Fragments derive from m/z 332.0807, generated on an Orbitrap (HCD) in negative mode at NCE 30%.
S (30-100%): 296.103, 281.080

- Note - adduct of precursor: [M+Cl]-
- Possible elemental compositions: C16H15N3O3 (-0.1 ppm), C8H19N5O5S (+2.0 ppm), C10H16N7O2P (+3.3 ppm); 16 CHNOPSFCl formulas within 5 ppm
- What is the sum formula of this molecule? C16H15N3O3
- Write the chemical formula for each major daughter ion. 296.103 C16H14N3O3-, 281.080 C15H11N3O3-
- Chemical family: Organoheterocyclic compounds > Diazanaphthalenes > Benzodiazines
- Predicted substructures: phenol; methoxy; aniline nitrogen; benzene ring; pyrimidine
- Title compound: whi-p180
- 2D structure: COc1cc2ncnc(Nc3cccc(O)c3)c2cc1OC
